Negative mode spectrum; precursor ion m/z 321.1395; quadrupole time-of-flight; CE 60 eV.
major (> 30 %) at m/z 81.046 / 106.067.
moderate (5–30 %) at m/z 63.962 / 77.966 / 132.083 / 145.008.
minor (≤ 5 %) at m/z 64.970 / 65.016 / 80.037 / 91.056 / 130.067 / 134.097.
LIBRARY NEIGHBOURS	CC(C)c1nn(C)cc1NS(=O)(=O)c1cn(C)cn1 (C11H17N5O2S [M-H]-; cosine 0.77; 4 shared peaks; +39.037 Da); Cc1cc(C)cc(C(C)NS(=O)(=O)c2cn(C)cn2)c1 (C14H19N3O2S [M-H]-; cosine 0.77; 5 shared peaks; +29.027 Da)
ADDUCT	[M-H]-
FORMULA	C15H22N4O2S
PRECURSOR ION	C15H21N4O2S-
FRAGMENTS	132.083 C9H10N-; 106.067 C7H8N-; 81.046 C4H5N2-
GROUPS	aniline nitrogen; sulfonamide; benzene ring; pyrazole
SMILES	CCN(CCNS(=O)(=O)c1cnn(C)c1)c1cccc(C)c1
